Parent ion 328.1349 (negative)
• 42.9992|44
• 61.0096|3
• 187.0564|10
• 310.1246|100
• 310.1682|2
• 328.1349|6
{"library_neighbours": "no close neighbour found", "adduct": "[M-H]-", "neutral_mass": "329.1435", "formula": "C17H20BNO5", "smiles": "O=C(NC(Cc1coc2ccccc12)B(O)O)C1CC2CCC1O2", "instrument": "Orbitrap ID-X", "collision_energy": "NCE 30%"}
